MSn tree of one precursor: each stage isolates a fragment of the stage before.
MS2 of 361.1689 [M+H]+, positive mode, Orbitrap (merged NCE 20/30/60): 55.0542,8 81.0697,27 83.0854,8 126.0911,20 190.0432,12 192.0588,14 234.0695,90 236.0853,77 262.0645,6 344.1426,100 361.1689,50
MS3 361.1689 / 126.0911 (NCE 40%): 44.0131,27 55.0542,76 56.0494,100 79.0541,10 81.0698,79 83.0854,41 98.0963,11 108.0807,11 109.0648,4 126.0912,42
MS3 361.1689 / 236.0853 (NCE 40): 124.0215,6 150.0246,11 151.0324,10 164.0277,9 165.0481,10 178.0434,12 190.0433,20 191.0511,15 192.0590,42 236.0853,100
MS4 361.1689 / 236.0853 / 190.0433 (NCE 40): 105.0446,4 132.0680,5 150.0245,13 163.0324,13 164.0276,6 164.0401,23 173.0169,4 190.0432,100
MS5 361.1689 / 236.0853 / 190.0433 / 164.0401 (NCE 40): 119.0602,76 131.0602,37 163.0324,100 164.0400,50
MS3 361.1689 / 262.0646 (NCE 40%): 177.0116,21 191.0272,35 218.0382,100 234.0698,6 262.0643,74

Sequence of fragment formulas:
C18H25N4O2S+, minus C11H13N3OS gives C7H12NO+
C18H25N4O2S+, minus C7H11NO gives C11H14N3OS+, minus C2H6O gives C9H8N3S+, minus CN gives C8H8N2S+
C18H25N4O2S+, minus C6H13N gives C12H12N3O2S+
{"formula": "C18H24N4O2S", "smiles": "NC1CCCC(C(=O)Nc2ccc3nc(N4CCOCC4)sc3c2)C1"}
